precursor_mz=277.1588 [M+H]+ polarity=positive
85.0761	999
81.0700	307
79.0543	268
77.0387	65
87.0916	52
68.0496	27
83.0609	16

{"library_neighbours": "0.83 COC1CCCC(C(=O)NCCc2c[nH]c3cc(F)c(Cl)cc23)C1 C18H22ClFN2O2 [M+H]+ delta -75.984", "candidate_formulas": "C12H21F5O (+1.0 ppm), C12H24N2O3S (+2.8 ppm), C17H21FO2 (-3.7 ppm), C10H21FN6S (-6.2 ppm), C14H22F2O3 (-7.9 ppm); 13 CHNOPSFCl formulas within 10 ppm", "formula": "C12H24N2O3S", "groups": "amide; sulfonamide; piperazine", "smiles": "C(CC(=O)N1CCN(S(=O)(=O)CC)CC1)C(C)C", "name": "1-[4-(ethanesulfonyl)piperazin-1-yl]-4-methylpentan-1-one", "instrument": "Bruker timsTOF Pro 2", "collision_energy": "60 eV", "ccs": "162.1"}
